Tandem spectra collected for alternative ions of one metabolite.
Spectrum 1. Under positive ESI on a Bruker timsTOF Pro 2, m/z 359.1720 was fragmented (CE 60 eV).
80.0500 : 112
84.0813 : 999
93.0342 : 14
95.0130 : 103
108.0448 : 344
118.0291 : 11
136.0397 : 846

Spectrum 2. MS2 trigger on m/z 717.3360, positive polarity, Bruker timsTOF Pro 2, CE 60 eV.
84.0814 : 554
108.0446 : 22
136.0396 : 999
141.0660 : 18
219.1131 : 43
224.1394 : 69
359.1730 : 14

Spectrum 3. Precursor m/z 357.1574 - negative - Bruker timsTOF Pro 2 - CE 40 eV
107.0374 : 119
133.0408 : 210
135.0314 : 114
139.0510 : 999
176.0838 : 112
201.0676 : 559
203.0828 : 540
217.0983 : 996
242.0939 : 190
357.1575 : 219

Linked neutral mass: 358.1647 from 359.1720 as [M+H]+; 358.1644 from 717.3360 as [2M+H]+; 358.1647 from 357.1574 as [M-H]-
Formula: C18H22N4O4
Fragments: from the [M-H]- precursor, 217.0983 C12H13N2O2-, 203.0828 C11H11N2O2-, 201.0676 C11H9N2O2-, 139.0510 C6H7N2O2-, 133.0408 C7H5N2O-
Smiles: Cc1nc(O)ccc1C(=O)N1CCCCC1c1nnc(C2CCCO2)o1
